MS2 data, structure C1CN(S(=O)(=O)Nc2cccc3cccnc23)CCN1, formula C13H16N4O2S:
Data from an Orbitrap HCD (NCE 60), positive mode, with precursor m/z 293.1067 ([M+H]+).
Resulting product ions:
44.049,18%
70.065,3%
87.091,100%
116.049,7%
134.060,29%
143.060,69%
144.068,3%
145.076,3%
